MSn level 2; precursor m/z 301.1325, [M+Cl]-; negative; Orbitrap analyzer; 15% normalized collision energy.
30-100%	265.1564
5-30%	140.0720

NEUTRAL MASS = 266.1630
FORMULA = C14H22N2O3
